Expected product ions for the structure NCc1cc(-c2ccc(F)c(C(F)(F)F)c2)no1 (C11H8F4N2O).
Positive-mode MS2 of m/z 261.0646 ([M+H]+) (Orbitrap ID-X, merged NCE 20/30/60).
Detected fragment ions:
**large (over 30%)** 163.0172, 244.0382, 261.0649
**medium (5 to 30%)** 176.0315, 190.0281, 191.0121, 196.0377, 204.0433, 216.0438, 232.0382
**small (up to 5%)** 169.0269, 174.0354, 189.0324
